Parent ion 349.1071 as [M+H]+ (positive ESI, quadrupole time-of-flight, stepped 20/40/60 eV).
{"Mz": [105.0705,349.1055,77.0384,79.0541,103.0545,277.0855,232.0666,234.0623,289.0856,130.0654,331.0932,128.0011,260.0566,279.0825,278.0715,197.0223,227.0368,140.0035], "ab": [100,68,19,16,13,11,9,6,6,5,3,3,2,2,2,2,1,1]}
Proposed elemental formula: C16H17ClN4O3. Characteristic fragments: 77.0384 = phenyl. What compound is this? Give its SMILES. O=C(O)CCNC(=O)c1nc(NCCc2ccccc2)ncc1Cl.
